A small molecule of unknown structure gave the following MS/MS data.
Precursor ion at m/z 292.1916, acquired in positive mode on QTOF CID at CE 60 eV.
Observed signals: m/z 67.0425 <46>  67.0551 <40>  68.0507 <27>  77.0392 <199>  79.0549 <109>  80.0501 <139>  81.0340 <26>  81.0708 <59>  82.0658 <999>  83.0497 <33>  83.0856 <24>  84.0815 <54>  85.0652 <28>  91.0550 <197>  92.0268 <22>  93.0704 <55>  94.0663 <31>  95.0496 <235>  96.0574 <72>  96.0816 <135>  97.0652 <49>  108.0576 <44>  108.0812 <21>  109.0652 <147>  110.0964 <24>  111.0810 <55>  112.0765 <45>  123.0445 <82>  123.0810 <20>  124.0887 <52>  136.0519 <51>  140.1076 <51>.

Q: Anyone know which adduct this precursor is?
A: [M+H]+
Q: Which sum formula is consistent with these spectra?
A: C17H25NO3
Q: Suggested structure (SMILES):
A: COc1ccc(OCCN2CCC3(CCCOC3)C2)cc1
Q: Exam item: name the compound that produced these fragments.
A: 2-[2-(4-methoxyphenoxy)ethyl]-7-oxa-2-azaspiro[4.5]decane
